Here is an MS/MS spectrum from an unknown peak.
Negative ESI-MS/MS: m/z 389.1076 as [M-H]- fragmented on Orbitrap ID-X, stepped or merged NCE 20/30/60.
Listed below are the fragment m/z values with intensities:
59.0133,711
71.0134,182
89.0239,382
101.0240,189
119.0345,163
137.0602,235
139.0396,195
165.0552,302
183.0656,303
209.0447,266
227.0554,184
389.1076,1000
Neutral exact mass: 390.1162
Base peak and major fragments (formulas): 209.0447 C10H9O5-; 183.0656 C9H11O4-; 165.0552 C9H9O3-; 89.0239 C3H5O3-; 59.0133 C2H3O2-
Can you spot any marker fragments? 59.0133 = acetate or sugar cross-ring ion
Formula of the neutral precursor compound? C16H22O11
What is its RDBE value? 6
Assigned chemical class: Terpene glycosides
What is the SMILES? O=C(O)C1=COC(OC2OC(CO)C(O)C(O)C2O)C2C(CO)=CC(O)C12
Give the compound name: Deacetylasperulosidic acid
Found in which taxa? Paederia scandens, Paederia foetida, Morinda citrifolia, Galium mollugo and 20 more
